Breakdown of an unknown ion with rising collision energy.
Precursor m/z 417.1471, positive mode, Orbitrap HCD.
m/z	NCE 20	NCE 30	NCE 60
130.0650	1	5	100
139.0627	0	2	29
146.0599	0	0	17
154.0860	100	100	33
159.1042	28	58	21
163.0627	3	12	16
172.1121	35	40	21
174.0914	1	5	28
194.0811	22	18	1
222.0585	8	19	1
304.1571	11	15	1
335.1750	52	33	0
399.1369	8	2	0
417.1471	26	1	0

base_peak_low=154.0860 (C8H12NO2+); base_peak_high=130.0650 (C9H8N+)
{"adduct": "[M+H]+", "fragments": "222.0585 C11H12NO2S+, 194.0811 C10H12NO3+, 163.0627 C9H9NO2+, 159.1042 C11H13N+, 154.0860 C8H12NO2+, 146.0599 C9H8NO+, 139.0627 C7H9NO2+, 130.0650 C9H8N+", "formula": "C21H24N2O5S", "smiles": "CCCn1cc(S(=O)(=O)CC(=O)Nc2ccc(OC)cc2OC)c2ccccc21"}
